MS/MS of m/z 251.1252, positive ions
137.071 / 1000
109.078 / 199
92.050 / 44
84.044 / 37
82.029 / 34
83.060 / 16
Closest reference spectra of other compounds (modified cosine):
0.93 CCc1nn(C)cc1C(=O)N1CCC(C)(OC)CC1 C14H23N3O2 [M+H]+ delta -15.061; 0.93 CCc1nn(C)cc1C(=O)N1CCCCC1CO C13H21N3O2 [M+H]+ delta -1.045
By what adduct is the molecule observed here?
[M+H]+
Neutral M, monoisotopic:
250.1178
Determine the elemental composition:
C10H14N6O2
Unsaturation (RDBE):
7
Functional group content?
amide; methoxy; pyrazole
Canonical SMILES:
CCc1nn(C)cc1C(=O)Nc1n[nH]c(OC)n1
Name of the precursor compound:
3-ethyl-N-(5-methoxy-1H-1,2,4-triazol-3-yl)-1-methyl-1H-pyrazole-4-carboxamide
Instrument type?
Bruker timsTOF Pro 2
Which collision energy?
40 eV
Collision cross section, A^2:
156.0
